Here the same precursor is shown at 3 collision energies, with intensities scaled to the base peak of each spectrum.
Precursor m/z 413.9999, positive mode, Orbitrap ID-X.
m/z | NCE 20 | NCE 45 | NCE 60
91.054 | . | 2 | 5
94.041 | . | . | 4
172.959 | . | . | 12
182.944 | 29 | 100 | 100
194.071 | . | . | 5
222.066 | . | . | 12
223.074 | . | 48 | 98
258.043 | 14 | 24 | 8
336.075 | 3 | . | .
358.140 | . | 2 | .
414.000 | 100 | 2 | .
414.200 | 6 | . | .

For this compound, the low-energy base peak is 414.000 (C19H14BrClN3O+) and the high-energy base peak is 182.944 (C7H4BrO+).
{"adduct": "[M+H]+", "formula": "C19H13BrClN3O", "smiles": "Cc1c(C#N)c(N)c(C(=O)c2ccc(Br)cc2)n1-c1ccc(Cl)cc1"}
